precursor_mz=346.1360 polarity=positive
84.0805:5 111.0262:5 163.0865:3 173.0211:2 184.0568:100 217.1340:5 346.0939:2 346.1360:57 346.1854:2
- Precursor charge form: [M+H]+
- Candidate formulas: C18H17F2N3O2 (-0.5 ppm), C8H24ClN9S2 (+0.8 ppm), C13H18ClF2N7 (+2.0 ppm); 35 CHNOPSFCl formulas within 5 ppm
- Molecular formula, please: C18H17F2N3O2
- Anyone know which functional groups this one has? amide, benzene ring, furan, pyrazole, aryl fluoride
- SMILES: C(CNC(=O)c1c(F)cccc1F)n1nc(C)c(-c2ccco2)c1C
- Instrument: Orbitrap ID-X
- Which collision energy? NCE 20%
